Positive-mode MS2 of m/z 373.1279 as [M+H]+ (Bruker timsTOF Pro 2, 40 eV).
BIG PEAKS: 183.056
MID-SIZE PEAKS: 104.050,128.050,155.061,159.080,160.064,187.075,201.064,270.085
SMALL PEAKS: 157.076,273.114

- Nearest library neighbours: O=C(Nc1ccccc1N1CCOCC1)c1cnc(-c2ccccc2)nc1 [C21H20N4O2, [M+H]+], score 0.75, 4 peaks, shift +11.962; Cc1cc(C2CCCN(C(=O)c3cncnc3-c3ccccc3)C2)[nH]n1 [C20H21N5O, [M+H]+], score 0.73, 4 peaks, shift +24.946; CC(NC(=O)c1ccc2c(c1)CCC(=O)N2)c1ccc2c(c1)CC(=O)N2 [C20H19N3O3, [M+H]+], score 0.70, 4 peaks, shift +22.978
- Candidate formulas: C19H15F3N4O (+2.2 ppm), C9H21F4N4O5P (+5.5 ppm), C14H22ClN6O2P (-6.5 ppm); 119 CHNOPSFCl formulas within 10 ppm
- Formula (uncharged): C19H15F3N4O
- Fragment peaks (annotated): 201.064 C9H8F3N2+; 183.056 C11H7N2O+; 157.076 C10H9N2+; 104.050 C7H6N+
- Enter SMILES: O=C(Nc1ccccc1NCC(F)(F)F)c1cnc(-c2ccccc2)nc1
- Name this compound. 2-phenyl-N-{2-[(2,2,2-trifluoroethyl)amino]phenyl}pyrimidine-5-carboxamide
